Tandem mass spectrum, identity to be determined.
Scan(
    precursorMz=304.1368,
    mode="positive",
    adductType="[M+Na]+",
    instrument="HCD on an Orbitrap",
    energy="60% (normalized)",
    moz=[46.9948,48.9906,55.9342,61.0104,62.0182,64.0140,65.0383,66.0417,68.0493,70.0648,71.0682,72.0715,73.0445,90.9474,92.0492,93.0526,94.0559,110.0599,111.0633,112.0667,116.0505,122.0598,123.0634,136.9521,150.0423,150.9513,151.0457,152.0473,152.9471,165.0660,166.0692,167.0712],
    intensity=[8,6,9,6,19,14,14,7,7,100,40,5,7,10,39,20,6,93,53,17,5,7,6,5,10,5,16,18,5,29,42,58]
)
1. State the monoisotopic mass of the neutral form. 281.1488
2. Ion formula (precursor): C12H19N5NaO3+
3. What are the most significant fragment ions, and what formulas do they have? 122.0598 C7H8NO+; 110.0599 C6H8NO+; 92.0492 C6H6N+; 70.0648 C4H8N+; 68.0493 C4H6N+; 65.0383 C5H5+
4. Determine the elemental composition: C12H19N5O3
5. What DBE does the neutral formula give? 6
6. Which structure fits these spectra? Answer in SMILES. CC(C)(C)n1nnc(C(=O)N2CCCCC2C(=O)O)n1
